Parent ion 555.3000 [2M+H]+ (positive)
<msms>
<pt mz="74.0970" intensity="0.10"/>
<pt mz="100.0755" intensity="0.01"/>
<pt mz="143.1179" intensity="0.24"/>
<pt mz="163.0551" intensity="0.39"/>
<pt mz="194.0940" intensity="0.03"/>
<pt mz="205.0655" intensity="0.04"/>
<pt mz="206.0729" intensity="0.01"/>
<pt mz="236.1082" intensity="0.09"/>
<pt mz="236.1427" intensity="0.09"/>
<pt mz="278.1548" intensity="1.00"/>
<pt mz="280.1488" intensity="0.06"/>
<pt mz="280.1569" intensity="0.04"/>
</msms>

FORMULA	C11H23N3O3S
PRECURSOR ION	C22H47N6O6S2+
FRAGMENTS	236.1427 C9H22N3O2S+, 143.1179 C7H15N2O+, 74.0970 C4H12N+
SMILES	CC(C)N(C)S(=O)(=O)N1CCCN(C(C)=O)CC1
INSTRUMENT	Bruker timsTOF Pro 2
COLLISION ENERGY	40 eV
CCS	226.3
